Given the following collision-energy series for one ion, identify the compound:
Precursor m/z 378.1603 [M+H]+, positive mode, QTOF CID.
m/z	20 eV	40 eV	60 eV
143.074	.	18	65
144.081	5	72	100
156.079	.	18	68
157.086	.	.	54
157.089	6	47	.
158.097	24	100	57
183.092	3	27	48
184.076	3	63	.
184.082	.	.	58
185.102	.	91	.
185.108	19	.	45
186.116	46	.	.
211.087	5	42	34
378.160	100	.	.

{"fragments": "211.087 C13H11N2O+; 183.092 C12H11N2+", "formula": "C17H23N5O3S", "smiles": "CCCNC(=O)c1nnn(-c2cccc3c2CCN(S(C)(=O)=O)C3)c1C"}
